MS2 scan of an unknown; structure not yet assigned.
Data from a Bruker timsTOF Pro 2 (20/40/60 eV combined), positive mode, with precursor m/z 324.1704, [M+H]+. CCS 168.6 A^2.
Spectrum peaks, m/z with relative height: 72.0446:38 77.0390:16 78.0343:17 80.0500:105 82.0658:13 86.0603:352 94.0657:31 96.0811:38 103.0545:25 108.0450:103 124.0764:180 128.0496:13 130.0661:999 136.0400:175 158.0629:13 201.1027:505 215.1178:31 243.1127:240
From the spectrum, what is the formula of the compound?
C19H21N3O2
Groups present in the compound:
amide; benzene ring; indole; morpholine
Deduced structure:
c1ccc(C2COCCN2C(=O)Cc2c[nH]c3ccccc23)n1C
Known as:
2-(1H-indol-3-yl)-1-[3-(1-methyl-1H-pyrrol-2-yl)morpholin-4-yl]ethan-1-one
